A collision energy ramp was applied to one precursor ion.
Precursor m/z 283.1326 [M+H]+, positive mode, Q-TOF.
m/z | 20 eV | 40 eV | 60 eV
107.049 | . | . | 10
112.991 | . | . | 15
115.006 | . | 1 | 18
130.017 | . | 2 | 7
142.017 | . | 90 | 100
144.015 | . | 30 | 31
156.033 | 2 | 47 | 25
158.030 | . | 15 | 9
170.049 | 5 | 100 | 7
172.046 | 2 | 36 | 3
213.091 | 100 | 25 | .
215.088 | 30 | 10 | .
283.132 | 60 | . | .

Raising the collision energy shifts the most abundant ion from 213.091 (C9H14ClN4+) to 142.017 (C5H5ClN3+).
Question: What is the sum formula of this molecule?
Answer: C13H19ClN4O
Question: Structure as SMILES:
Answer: CCCC(=O)N1CCCN(c2ncc(Cl)cn2)CC1
